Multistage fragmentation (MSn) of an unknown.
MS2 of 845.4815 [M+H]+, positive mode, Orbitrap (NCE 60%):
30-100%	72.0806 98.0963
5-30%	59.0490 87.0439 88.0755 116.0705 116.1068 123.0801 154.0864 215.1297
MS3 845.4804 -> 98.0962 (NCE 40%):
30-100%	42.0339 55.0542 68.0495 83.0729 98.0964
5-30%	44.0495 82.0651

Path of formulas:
C43H66FN6O10+ -(C37H54FN5O10)-> C6H12N+
Molecular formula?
C43H65FN6O10
Give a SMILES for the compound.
CCC1OC(=O)C(C)(F)C(=O)C(C)C(OC2OC(C)CC(N(C)C)C2O)C(C)(OC)CC(C)C(=O)C(C)C2N(CCCCn3cc(-c4cccc(N)c4)nn3)C(=O)OC12C
Name:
Solithromycin
